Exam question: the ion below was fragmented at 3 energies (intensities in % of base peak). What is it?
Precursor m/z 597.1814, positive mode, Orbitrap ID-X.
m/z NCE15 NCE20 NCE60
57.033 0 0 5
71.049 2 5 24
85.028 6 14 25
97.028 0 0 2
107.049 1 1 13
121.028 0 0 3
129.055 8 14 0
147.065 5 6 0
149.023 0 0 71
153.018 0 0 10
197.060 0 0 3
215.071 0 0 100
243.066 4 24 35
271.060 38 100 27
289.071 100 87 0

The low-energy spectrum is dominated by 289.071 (C15H13O6+), the high-energy spectrum by 215.071 (C13H11O3+).
State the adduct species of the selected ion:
[M+H]+
Main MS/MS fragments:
289.071 C15H13O6+; 271.060 C15H11O5+; 243.066 C14H11O4+; 215.071 C13H11O3+; 149.023 C8H5O3+; 129.055 C6H9O3+; 107.049 C7H7O+; 85.028 C4H5O2+
Assigned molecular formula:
C27H32O15
Tentative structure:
C1(O)C(C)OC(OCC2OC(Oc3cc(O)cc4c3C(=O)C(O)(Cc3ccc(O)cc3)O4)C(O)C(O)C2O)C(O)C1O
